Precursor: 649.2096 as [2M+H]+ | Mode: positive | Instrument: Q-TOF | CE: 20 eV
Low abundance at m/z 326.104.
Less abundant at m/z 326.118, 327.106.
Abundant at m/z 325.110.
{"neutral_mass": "324.1005", "formula": "C12H16N6O3S"}
